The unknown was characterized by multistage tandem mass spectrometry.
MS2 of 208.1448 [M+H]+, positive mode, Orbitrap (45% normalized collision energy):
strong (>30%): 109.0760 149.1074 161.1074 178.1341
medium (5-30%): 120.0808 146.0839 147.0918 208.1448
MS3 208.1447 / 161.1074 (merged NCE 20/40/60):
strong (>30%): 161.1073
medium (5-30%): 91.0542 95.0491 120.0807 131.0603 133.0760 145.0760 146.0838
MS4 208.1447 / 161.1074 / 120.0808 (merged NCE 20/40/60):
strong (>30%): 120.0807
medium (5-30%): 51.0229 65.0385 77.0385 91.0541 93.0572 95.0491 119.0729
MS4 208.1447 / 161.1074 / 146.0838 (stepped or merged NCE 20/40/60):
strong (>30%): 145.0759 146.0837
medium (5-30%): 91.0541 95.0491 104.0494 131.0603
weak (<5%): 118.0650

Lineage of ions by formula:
C11H18N3O+, minus CH5NO gives C10H13N2+, minus C2H3N gives C8H10N+
C11H18N3O+, minus CH5NO gives C10H13N2+, minus CH3 gives C9H10N2+
1. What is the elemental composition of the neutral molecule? C11H17N3O
2. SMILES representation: n1cn(C)c2c1C1(CCOCC1)NCC2
